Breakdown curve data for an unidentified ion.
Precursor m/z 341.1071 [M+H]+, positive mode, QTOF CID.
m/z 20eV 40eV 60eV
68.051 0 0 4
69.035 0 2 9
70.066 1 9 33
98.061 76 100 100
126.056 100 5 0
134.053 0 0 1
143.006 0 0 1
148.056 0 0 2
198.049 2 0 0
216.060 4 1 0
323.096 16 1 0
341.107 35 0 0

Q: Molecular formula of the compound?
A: C16H18ClFN2O3
Q: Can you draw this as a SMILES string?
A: O=C1CCCN1CC(=O)N1CCOC(c2ccc(F)cc2Cl)C1
